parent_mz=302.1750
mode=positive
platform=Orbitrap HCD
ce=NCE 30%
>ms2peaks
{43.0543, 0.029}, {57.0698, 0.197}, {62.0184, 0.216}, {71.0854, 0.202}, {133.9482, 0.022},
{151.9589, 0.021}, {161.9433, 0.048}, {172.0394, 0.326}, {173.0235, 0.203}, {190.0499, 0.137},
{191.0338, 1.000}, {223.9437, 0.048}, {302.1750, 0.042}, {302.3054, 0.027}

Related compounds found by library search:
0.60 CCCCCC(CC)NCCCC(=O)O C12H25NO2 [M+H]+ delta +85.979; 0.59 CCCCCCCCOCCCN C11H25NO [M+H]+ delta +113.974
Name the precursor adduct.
[M+H]+
Neutral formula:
C18H23NO3
MS2 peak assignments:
190.0499 C10H8NO3+, 173.0235 C10H5O3+, 172.0394 C10H6NO2+, 71.0854 C5H11+, 57.0698 C4H9+
Diagnostic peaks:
57.0698 = butyl cation
In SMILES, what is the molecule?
CCCCC(CC)CNC(=O)c1cc2ccccc2c(=O)o1
